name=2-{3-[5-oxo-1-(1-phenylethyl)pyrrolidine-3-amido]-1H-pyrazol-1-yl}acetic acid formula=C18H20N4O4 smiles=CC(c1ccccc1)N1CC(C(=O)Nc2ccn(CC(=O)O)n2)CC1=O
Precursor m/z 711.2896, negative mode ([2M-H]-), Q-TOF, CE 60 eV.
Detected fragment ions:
231.114,1.00 / 202.088,0.02 / 193.073,0.06 / 178.063,0.02 / 109.016,0.04 / 98.024,0.27
